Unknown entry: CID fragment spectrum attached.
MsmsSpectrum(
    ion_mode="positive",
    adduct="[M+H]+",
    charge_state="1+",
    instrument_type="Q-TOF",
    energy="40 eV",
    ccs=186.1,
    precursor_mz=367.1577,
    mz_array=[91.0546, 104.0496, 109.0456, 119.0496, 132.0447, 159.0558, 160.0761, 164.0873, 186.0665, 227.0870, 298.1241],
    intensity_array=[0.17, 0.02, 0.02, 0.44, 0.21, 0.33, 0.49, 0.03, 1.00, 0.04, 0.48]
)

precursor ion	C20H20FN4O2+
fragments	298.1241 C18H17FNO2+, 186.0665 C10H8N3O+, 160.0761 C10H10NO+
diagnostic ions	109.0456 = fluorobenzyl; 91.0546 = benzyl/tropylium
formula	C20H19FN4O2
rdbe	13
groups	amide, benzene ring, morpholine, aryl fluoride
name	2-(2-fluorophenyl)-4-{2-[(1H-1,2,4-triazol-1-yl)methyl]benzoyl}morpholine
smiles	O=C(c1ccccc1Cn1cncn1)N1CCOC(c2ccccc2F)C1
